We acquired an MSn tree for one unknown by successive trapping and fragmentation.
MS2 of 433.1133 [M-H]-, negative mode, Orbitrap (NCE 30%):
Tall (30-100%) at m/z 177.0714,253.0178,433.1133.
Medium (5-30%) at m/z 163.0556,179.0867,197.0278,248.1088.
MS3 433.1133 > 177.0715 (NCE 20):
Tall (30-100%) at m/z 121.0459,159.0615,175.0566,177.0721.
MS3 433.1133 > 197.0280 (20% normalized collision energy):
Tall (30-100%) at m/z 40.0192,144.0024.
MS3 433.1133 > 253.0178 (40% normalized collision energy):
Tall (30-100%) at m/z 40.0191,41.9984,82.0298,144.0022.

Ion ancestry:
C22H20ClF2N2O3- -(C13H13FO3)-> C9H7ClFN2-
Chemical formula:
C22H21ClF2N2O3
Identify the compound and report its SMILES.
O=C1C(NC(=O)C2(c3ccc(F)cc3)CCOCC2)CCN1c1ccc(Cl)c(F)c1
Q: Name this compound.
N-[1-(4-chloro-3-fluorophenyl)-2-oxopyrrolidin-3-yl]-4-(4-fluorophenyl)oxane-4-carboxamide
